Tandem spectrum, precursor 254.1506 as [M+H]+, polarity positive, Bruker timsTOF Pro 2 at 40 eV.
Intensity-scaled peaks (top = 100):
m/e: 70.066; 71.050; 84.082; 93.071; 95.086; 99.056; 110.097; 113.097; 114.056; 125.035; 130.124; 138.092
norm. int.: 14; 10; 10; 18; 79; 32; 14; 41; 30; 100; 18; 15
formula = C12H19N3O3
smiles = Cc1cc(NC(=O)N2CCCC2CCCO)no1
